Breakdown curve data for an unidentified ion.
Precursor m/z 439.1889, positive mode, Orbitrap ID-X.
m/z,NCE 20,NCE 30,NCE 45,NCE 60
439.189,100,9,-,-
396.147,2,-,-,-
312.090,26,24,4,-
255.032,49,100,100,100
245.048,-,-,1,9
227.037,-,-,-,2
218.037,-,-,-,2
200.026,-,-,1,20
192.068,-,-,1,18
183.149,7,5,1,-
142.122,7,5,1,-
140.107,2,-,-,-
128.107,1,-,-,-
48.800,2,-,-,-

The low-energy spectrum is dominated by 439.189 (C24H28ClN4O2+), the high-energy spectrum by 255.032 (C14H8ClN2O+).
- By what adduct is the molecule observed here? [M+H]+
- What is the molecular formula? C24H27ClN4O2
- Molecular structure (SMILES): O=C(c1ccc2ncn(-c3ccc(Cl)cc3)c2c1)N1CCCN(CC2CCCO2)CC1
